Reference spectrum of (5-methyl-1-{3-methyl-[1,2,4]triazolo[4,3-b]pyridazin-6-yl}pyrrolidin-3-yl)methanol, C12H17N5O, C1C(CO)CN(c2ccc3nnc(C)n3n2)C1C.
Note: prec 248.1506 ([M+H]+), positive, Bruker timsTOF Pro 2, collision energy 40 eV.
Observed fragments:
80.050 (15.7) 81.057 (15.2) 96.081 (12.5) 135.067 (61.7) 152.107 (100.0) 162.078 (53.1) 176.094 (14.7) 248.151 (37.8)
CCS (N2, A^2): 157.2
